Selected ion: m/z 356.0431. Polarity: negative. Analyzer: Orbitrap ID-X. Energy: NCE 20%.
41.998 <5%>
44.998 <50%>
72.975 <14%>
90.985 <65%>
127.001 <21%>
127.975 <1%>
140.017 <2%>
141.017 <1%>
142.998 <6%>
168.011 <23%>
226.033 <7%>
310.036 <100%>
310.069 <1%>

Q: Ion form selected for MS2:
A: [M+HCOO]-
Q: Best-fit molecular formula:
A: C14H14FNO2S2
Q: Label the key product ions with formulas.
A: 41.998 CNO-
Q: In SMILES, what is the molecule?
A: C(NC(=O)CSc1ccc(F)cc1)C(O)c1ccsc1
